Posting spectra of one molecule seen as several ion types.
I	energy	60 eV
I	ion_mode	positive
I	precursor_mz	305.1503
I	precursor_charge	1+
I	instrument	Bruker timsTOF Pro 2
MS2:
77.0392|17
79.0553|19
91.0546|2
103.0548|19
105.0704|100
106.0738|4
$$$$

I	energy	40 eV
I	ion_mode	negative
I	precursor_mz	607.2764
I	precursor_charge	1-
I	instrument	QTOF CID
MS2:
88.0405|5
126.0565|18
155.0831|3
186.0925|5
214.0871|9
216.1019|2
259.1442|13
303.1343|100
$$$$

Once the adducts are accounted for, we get 304.1430 from 305.1503 as [M+H]+, 304.1418 from 607.2764 as [2M-H]-.
Which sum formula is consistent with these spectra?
C16H20N2O4
Product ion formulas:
from the [2M-H]- precursor, 303.1343 C16H19N2O4-, 259.1442 C15H19N2O2-, 214.0871 C13H12NO2-, 186.0925 C12H12NO-, 126.0565 C6H8NO2-
Connectivity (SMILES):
CN(CC(=O)O)C(=O)C1CC(=O)N(CCc2ccccc2)C1
